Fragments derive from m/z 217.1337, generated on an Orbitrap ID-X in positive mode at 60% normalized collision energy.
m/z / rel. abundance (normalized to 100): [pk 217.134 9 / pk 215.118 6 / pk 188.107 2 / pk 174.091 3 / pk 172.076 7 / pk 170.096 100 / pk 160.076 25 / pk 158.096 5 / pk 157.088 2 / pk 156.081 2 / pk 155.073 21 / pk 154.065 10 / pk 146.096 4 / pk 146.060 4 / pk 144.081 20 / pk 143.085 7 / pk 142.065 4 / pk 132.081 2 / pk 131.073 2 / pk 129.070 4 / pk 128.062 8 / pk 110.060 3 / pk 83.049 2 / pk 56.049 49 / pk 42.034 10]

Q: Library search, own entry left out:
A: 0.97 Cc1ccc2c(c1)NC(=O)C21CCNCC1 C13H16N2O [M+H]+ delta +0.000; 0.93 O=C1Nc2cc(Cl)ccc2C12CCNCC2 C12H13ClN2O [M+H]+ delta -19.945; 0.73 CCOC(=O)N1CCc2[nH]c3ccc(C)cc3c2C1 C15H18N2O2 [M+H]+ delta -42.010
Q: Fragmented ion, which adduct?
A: [M+H]+
Q: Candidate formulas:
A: C13H16N2O (+0.7 ppm), C10H17FN2O2 (-4.5 ppm)
Q: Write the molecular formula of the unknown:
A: C13H16N2O
Q: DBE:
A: 7
Q: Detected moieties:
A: lactam; secondary amine; benzene ring; piperidine
Q: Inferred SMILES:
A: Cc1ccc2c(c1)C1(CCNCC1)C(=O)N2
